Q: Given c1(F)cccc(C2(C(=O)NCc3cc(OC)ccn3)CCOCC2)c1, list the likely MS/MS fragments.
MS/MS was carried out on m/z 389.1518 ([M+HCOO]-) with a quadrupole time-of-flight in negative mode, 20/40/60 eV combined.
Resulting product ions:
STRONG (>30%): 179.0885 [C11H12FO-] / 343.1466 [C19H20FN2O3-]. WEAK (<5%): 177.0718 [C11H10FO-].
CCS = 186.7
